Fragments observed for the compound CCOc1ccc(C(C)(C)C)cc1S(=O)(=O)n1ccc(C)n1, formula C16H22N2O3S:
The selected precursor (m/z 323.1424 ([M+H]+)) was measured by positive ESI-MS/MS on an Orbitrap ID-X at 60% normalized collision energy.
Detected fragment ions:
57.070: 63 [C4H9+] / 105.070: 32 [C8H9+] / 120.093: 21 [C9H12+] / 121.065: 90 [C8H9O+] / 133.065: 39 / 148.088: 42 [C10H12O+] / 149.096: 47 [C10H13O+] / 182.040: 100 [C9H10O2S+]
